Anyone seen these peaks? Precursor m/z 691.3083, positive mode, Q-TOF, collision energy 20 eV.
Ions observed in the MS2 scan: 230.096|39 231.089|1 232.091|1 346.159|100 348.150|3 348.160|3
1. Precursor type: [2M+H]+
2. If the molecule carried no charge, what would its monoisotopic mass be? 345.1511
3. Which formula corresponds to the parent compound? C18H23N3O2S
4. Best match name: 1-(2,3-dihydro-1H-inden-1-yl)-1-(3-hydroxypropyl)-3-[(2-methyl-1,3-thiazol-5-yl)methyl]urea
5. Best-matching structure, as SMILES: Cc1ncc(CNC(=O)N(CCCO)C2CCc3ccccc32)s1
